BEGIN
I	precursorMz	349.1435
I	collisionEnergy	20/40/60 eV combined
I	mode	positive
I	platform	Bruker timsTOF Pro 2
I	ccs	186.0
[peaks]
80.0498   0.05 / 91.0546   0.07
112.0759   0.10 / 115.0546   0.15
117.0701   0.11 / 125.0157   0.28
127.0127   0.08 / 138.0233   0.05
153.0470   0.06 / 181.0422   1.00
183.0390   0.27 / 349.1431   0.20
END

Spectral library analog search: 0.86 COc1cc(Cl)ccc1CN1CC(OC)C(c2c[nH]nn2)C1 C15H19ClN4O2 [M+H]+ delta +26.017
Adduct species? [M+H]+
Top-ranked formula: C17H21ClN4O2
Interpreted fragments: 181.0422 C10H10ClO+; 125.0157 C7H6Cl+; 117.0701 C9H9+; 115.0546 C9H7+; 112.0759 C6H10NO+
Key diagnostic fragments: 125.0157 = chlorobenzyl; 91.0546 = benzyl/tropylium
Functional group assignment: amide; methoxy; benzene ring; pyrrolidine; aryl chloride
What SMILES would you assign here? COC1CN(C(=O)c2ccc(C(C)C)c(Cl)c2)CC1c1c[nH]nn1
